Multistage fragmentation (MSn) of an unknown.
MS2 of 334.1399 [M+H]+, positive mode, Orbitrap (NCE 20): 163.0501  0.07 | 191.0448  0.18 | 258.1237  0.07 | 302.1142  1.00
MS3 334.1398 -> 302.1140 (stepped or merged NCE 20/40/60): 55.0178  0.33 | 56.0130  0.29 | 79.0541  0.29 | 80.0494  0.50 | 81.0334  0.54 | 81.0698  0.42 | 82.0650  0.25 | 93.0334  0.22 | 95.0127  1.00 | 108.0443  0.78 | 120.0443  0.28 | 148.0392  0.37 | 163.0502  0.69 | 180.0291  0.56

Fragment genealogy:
C16H20N3O5+ -(CH4O)-> C15H16N3O4+
Q: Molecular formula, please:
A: C16H19N3O5
Q: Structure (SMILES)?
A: COC(=O)N1CCC(CNC(=O)c2cc(-c3ccco3)on2)CC1
